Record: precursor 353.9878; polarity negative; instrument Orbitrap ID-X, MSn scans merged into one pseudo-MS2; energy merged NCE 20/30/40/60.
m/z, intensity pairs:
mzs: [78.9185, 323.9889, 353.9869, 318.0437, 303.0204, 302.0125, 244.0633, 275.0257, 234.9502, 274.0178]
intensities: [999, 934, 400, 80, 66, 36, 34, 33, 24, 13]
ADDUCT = [M-H]-
FORMULA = C16H10BrN3O2
SMILES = O=Nc1c(-c2c(O)[nH]c3cc(Br)ccc23)[nH]c2ccccc12
